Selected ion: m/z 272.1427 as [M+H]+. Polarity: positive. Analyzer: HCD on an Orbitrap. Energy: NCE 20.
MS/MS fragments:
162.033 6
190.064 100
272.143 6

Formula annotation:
C12H21N3O2S
Structure, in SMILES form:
CCn1cncc1S(=O)(=O)N(C)C1(C)CCCC1
